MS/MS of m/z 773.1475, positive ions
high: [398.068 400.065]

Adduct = [2M+Na]+
Neutral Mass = 375.0786
Formula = C18H15ClFN3O3
Instrument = Bruker timsTOF Pro 2
Collision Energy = 20 eV
Ccs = 284.6
